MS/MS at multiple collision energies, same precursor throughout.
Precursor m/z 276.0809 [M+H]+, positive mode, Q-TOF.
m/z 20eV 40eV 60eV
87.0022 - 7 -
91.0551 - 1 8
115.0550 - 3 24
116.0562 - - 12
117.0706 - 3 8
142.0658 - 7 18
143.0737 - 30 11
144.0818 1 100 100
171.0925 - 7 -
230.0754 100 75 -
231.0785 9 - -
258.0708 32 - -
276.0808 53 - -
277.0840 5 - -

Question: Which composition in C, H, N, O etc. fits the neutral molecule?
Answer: C13H13N3O2S
Question: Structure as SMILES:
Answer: c1(SCC(=O)O)nc(-c2ccc3c(c2)CCC3)n[nH]1
